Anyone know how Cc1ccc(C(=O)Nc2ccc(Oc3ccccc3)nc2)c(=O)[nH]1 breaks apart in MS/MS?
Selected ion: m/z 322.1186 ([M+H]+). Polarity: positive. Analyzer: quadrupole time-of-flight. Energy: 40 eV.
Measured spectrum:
ms2 = [(93.0451,0.042,"C5H5N2+"),(108.0446,0.039,"C6H6NO+"),(122.0605,0.062),(136.0396,0.368,"C7H6NO2+"),(142.0655,0.021,"C10H8N+"),(159.0920,0.038,"C10H11N2+"),(169.0767,0.024,"C11H9N2+"),(187.0872,1.000,"C11H11N2O+"),(213.0664,0.057,"C12H9N2O2+"),(228.0773,0.068,"C12H10N3O2+")]
